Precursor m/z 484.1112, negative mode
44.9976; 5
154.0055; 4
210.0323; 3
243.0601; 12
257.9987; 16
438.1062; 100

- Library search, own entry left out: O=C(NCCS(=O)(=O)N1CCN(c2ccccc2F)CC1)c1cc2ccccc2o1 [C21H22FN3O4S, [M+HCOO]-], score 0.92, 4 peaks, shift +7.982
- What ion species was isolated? [M+HCOO]-
- Which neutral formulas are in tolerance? C20H23ClFN3O3S (-0.6 ppm), C21H15F6N3O (+2.4 ppm), C19H12F3N9O (+3.0 ppm); 124 CHNOPSFCl formulas within 5 ppm
- What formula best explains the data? C20H23ClFN3O3S
- Annotate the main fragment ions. 438.1062 C20H22ClFN3O3S-
- Neutral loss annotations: CH2O2 (formic acid from the adduct) to 438.1062
- Degrees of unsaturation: 10
- Resolved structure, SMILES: O=C(NCCCS(=O)(=O)N1CCN(c2ccc(F)cc2)CC1)c1ccc(Cl)cc1
- MS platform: Orbitrap ID-X
- Collision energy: NCE 15
